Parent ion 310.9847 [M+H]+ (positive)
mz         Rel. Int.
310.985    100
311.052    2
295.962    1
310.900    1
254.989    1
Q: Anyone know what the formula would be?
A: C12H11BrN2OS
Q: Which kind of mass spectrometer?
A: Orbitrap ID-X
Q: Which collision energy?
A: NCE 20
